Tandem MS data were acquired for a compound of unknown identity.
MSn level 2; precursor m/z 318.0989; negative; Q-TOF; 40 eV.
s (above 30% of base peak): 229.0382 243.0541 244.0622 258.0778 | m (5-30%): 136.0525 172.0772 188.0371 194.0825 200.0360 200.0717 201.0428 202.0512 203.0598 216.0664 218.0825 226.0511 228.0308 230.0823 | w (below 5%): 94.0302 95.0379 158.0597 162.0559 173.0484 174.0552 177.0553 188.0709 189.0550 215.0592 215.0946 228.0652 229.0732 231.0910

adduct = [M-H]-
fragments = 258.0778 C14H12NO4-; 244.0622 C13H10NO4-; 243.0541 C13H9NO4-; 194.0825 C10H12NO3-; 136.0525 C8H8O2-
neutral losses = C3H6O2 (C3H6O2 (methyl acetate or propionic acid)) to 244.0622
formula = C16H17NO6
smiles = COc1cc(C(=O)NCc2ccc(C(=O)O)o2)cc(OC)c1C
